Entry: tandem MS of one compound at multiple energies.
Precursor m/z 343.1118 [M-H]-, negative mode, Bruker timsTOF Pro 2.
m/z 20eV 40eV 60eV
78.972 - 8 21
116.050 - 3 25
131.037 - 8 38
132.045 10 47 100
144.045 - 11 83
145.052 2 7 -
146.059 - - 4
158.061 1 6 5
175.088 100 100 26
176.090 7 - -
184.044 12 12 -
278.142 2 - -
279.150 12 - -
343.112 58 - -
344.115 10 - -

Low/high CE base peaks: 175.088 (C10H11N2O-) / 132.045 (C8H6NO-).
- Formula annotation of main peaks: 184.044 C8H10NO2S-, 175.088 C10H11N2O-, 144.045 C9H6NO-, 132.045 C8H6NO-, 131.037 C8H5NO-, 116.050 C8H6N-, 78.972 HNO2S-
- Composition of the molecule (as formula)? C18H20N2O3S
- Structure, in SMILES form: Cc1cccc(CS(=O)(=O)NCCN2C(=O)Cc3ccccc32)c1
